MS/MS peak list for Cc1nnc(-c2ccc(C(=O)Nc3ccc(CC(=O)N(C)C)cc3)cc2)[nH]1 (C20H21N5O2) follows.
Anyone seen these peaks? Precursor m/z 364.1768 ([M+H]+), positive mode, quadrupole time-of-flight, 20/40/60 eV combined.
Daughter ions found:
90.035	5	C6H4N+
117.045	7
131.061	3	C8H7N2+
158.072	47	C9H8N3+
160.087	3	C9H10N3+
186.067	100	C10H8N3O+
291.125	13	C17H15N4O+
319.120	20	C18H15N4O2+
364.178	58	C20H22N5O2+
